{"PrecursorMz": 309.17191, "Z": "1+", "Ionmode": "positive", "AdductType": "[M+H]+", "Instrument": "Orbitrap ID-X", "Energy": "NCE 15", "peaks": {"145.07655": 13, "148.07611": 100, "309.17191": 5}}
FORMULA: C18H20N4O
PRECURSOR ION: C18H21N4O+
SMILES: CN(C)c1ccc(C(=O)NCc2nn(C)c3ccccc23)cc1
NAME: 4-(DIMETHYLAMINO)-N-[(1-METHYL-1H-INDAZOL-3-YL)METHYL]BENZAMIDE
